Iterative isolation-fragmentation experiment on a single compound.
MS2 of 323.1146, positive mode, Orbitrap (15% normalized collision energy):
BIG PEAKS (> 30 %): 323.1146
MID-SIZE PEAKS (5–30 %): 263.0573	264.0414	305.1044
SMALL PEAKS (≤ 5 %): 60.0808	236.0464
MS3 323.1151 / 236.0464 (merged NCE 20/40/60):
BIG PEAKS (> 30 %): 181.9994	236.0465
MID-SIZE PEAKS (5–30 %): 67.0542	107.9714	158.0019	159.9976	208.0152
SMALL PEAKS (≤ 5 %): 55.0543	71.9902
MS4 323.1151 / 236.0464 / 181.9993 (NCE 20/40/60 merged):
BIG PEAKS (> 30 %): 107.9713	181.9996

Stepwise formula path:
C12H18F3N4OS+, minus C4H9NO gives C8H9F3N3S+, minus C4H6 gives C4H3F3N3S+
adduct: [M+H]+
formula: C12H17F3N4OS
smiles: CCCNC(=O)C1CCCN(c2nc(C(F)(F)F)ns2)C1
